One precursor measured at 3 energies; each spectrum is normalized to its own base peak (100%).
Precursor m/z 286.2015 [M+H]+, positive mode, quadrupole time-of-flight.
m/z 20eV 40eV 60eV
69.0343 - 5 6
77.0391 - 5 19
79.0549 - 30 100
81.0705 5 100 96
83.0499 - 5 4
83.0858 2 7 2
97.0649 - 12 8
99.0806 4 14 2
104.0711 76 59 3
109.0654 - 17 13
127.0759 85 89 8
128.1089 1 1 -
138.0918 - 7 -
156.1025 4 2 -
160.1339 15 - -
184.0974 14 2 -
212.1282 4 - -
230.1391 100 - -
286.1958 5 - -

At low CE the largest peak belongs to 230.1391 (C11H20NO4+); by high CE, 79.0549 (C6H7+) is largest.
Question: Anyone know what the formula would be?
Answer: C15H27NO4
Question: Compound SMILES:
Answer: CC1CC(C(=O)N(CC(=O)OCC)C(C)(C)C)CCO1
